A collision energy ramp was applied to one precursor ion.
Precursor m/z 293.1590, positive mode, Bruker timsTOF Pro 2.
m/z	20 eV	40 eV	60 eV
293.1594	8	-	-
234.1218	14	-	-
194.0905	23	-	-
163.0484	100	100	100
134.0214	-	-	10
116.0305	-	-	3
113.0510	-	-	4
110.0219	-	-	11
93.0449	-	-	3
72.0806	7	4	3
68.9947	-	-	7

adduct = [M+H]+
formula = C12H19F3N4O
smiles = CCCC(N)C(=O)N(C)Cc1cn(C)nc1C(F)(F)F
